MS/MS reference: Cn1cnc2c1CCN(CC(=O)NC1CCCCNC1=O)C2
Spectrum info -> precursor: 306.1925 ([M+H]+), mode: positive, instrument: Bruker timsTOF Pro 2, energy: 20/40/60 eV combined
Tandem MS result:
70.066   3;
84.081   18;
94.053   8;
96.081   2;
109.077   100;
113.108   10;
121.077   6;
129.102   4;
141.103   34;
150.103   20;
198.124   12;
306.193   52
CCS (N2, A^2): 166.5
